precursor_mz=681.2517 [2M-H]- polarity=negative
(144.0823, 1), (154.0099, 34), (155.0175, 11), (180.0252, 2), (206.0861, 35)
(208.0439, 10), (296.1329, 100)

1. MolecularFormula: C16H23NO5S
2. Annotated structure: CCC(C)(C)OC1CN(S(=O)(=O)c2cccc(CC(=O)O)c2)C1
3. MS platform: Bruker timsTOF Pro 2
4. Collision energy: 60 eV
5. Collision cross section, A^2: 249.9
